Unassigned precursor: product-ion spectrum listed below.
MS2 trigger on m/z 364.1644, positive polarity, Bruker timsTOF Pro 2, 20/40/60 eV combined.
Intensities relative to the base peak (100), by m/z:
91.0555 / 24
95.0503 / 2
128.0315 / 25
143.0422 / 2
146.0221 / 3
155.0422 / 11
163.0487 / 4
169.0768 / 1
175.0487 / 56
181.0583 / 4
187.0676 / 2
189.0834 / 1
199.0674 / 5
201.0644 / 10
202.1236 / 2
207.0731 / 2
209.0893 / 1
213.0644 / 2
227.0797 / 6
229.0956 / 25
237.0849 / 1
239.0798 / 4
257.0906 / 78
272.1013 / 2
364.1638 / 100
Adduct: [M+H]+
Formula: C19H20F3N3O
Groups: amide, aniline nitrogen, benzene ring, pyridine, piperidine, trifluoromethyl
Smiles: c1ccccc1CNC(=O)C1CCN(c2ncccc2C(F)(F)F)CC1
